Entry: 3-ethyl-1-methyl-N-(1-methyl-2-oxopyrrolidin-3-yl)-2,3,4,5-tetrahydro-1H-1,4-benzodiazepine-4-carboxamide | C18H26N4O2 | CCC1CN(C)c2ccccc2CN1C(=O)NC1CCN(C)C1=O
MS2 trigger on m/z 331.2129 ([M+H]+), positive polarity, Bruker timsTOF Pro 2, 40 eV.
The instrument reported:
[70.065,19] / [98.060,13]
[113.071,16] / [120.081,40]
[121.089,34] / [122.097,56]
[132.081,18] / [134.097,62]
[144.081,13] / [145.087,18]
[146.096,14] / [159.104,43]
[162.123,27] / [174.128,100]
[191.155,48] / [217.134,48]
CCS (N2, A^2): 175.3
